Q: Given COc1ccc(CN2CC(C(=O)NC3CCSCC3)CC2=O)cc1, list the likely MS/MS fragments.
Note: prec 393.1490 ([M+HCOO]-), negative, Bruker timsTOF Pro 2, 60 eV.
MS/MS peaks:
abundant [above 30% of base peak]: [98.025]
less abundant [5-30%]: [98.021 / 118.032 / 124.077 / 170.066 / 188.070 / 198.060 / 198.065]
CCS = 197.9
